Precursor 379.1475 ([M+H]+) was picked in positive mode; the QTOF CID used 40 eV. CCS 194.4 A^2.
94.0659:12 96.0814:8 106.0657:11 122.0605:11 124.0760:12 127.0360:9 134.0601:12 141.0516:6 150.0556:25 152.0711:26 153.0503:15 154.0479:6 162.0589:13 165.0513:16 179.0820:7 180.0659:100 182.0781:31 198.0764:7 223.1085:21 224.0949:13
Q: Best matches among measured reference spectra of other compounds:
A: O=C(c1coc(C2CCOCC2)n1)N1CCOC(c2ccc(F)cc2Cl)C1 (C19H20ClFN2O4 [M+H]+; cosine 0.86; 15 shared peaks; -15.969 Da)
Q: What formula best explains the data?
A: C19H20F2N2O4
Q: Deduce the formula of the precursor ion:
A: C19H21F2N2O4+
Q: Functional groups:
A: amide, benzene ring, morpholine, aryl fluoride
Q: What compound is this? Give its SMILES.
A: O=C(c1coc(C2CCOCC2)n1)N1CCOC(c2ccc(F)c(F)c2)C1
